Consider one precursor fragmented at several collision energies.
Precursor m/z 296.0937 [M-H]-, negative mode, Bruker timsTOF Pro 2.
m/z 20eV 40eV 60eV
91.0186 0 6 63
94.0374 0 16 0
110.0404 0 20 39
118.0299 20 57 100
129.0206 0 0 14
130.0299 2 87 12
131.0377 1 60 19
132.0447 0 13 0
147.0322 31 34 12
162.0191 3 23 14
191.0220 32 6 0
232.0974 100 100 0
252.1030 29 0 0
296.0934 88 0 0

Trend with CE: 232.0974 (C13H14NO3-) dominant early, 118.0299 (C7H4NO-) dominant late.
Fragments: 252.1030 C13H15FNO3-, 232.0974 C13H14NO3-, 191.0220 C9H5NO4-, 162.0191 C8H4NO3-, 147.0322 C8H5NO2-, 131.0377 C8H5NO-, 130.0299 C8H4NO-, 118.0299 C7H4NO-
Formula: C14H16FNO5
Smiles: O1CCC(OCC(=O)Nc2ccc(C(=O)O)cc2F)CC1
